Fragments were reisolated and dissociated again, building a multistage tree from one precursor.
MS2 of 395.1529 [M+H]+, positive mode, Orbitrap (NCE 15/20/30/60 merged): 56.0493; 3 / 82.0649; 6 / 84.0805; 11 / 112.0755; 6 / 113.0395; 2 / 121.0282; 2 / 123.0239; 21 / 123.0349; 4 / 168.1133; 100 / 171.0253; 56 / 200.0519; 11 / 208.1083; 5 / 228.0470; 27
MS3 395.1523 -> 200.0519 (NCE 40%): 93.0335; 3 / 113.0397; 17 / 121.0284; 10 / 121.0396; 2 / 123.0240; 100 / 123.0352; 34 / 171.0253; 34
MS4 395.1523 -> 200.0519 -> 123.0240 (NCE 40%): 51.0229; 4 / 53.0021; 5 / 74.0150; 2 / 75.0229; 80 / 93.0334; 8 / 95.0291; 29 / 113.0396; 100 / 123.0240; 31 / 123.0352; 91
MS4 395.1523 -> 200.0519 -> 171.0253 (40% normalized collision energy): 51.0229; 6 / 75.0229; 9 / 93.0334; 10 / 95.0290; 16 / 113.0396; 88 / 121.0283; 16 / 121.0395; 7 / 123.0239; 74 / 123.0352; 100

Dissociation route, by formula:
C18H21F2N4O4+ -(C9H13N3O2)-> C9H8F2NO2+ -(C2H4FNO)-> C7H4FO+
C18H21F2N4O4+ -(C9H13N3O2)-> C9H8F2NO2+ -(CH3N)-> C8H5F2O2+
Composition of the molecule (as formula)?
C18H20F2N4O4
Annotated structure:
Cc1noc(C2CCN(C(=O)CNC(=O)c3ccccc3OC(F)F)CC2)n1
